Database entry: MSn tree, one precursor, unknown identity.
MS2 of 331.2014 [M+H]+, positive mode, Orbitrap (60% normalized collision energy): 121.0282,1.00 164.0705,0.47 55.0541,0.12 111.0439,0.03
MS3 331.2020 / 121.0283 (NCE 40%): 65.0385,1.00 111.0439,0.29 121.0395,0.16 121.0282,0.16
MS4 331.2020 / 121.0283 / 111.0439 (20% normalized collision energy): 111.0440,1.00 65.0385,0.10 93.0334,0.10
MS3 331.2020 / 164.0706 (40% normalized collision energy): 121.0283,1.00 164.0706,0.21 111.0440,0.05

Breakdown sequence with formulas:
C19H27N2O3+, minus C12H22N2O gives C7H5O2+
C19H27N2O3+, minus C10H17NO gives C9H10NO2+
Formula	C19H26N2O3
Smiles	N1(C(=O)c2ccc(OCC3CC3)cc2)CCNC(=O)C1CC(C)C
